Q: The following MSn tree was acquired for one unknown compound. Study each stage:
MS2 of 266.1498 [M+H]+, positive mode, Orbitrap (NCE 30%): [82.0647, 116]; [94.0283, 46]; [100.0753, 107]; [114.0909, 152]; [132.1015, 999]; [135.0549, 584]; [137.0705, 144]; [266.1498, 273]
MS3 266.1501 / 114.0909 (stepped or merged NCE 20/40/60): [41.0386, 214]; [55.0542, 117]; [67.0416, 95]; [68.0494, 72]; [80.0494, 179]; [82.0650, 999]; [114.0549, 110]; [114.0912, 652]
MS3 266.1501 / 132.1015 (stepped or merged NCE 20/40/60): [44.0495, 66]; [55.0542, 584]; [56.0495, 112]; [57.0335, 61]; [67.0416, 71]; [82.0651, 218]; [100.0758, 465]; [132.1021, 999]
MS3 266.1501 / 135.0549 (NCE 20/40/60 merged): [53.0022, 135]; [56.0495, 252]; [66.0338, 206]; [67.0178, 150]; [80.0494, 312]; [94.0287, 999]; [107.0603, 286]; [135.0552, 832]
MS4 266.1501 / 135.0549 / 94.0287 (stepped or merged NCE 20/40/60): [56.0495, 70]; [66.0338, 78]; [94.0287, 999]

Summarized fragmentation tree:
C13H20N3O3+, minus C7H8N2O2 gives C6H12NO+
C13H20N3O3+, minus C7H6N2O gives C6H14NO2+
C13H20N3O3+, minus C6H13NO2 gives C7H7N2O+, minus C2H3N gives C5H4NO+
Question: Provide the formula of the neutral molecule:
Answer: C13H19N3O3
Question: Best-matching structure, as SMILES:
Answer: COC1CC(CO)N(C(=O)c2cnc(C)nc2C)C1
